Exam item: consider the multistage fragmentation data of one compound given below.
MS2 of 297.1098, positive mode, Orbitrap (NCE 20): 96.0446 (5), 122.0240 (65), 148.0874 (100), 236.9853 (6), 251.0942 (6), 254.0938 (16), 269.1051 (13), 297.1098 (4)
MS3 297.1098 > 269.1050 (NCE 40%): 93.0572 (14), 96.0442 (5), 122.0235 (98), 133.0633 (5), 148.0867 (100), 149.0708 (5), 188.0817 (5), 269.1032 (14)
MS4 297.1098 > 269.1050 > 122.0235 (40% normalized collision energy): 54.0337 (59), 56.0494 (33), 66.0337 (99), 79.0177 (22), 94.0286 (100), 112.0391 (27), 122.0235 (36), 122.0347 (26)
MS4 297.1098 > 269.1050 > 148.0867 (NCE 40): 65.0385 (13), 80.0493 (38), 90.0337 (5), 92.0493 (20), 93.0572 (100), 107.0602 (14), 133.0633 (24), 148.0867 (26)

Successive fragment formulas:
C14H13N6O2+ -(N2)-> C14H13N4O2+ -(C8H9N3)-> C6H4NO2+
{"adduct": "[M+H]+", "formula": "C14H12N6O2", "smiles": "Cc1nnnn1-c1cccc(NC(=O)c2ccc(=O)[nH]c2)c1", "name": "6-hydroxy-N-[3-(5-methyl-1H-1,2,3,4-tetrazol-1-yl)phenyl]pyridine-3-carboxamide"}
